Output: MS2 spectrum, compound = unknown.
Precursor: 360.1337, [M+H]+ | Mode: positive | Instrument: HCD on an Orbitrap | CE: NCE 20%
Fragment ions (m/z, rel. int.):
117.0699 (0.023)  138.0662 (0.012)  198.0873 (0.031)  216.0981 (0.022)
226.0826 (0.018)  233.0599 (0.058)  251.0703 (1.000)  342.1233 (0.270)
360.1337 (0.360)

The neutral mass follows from [M+H]+ as 360.1337 - 1.0073 = 359.1264 Da.
Formula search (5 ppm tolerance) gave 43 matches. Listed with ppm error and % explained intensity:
C13H21N5O5S +0.2 ppm, 100%
C21H17N3O3 -1.6 ppm, 97%
C14H17N9OS -3.5 ppm, 98%
C16H20F3N3OS -4.2 ppm, 100%
Tied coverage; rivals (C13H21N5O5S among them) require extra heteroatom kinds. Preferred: C21H17N3O3, -1.6 ppm, RDBE 15.
Peak-by-peak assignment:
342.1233 C21H16N3O2+, loss of water (H2O)
251.0703 C16H11O3+, loss of C5H7N3
233.0599 C16H9O2+, loss of C5H9N3O
This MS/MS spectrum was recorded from O=C(NCc1ncccn1)c1ccc2c(c1)CC(c1ccccc1)OC2=O, which has the formula C21H17N3O3.
Note: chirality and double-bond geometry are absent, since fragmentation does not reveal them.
